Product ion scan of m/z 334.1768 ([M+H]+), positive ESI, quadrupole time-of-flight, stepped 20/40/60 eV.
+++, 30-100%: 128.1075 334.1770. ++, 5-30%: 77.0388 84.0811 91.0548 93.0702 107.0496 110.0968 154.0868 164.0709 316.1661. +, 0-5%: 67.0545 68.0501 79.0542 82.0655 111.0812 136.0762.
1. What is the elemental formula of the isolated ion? C17H24N3O4+
2. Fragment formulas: 154.0868 C8H12NO2+; 128.1075 C7H14NO+; 93.0702 C7H9+
3. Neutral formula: C17H23N3O4
4. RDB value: 8
5. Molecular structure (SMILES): NC(=O)COc1cccc(CNC(=O)N2C3CCC2CC(O)C3)c1
